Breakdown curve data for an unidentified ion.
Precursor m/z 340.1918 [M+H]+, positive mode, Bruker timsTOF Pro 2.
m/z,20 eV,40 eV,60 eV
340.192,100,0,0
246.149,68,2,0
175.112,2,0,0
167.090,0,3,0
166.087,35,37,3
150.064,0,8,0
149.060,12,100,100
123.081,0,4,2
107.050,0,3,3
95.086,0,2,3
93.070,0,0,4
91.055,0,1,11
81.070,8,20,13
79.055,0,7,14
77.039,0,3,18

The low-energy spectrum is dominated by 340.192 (C21H26NO3+), the high-energy spectrum by 149.060 (C9H9O2+).
fragments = 246.149 C15H20NO2+, 166.087 C9H12NO2+, 149.060 C9H9O2+, 91.055 C7H7+, 81.070 C6H9+, 79.055 C6H7+, 77.039 C6H5+
formula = C21H25NO3
smiles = O=C(NC1CCC(Oc2ccccc2)CC1)c1occ2c1CCCC2
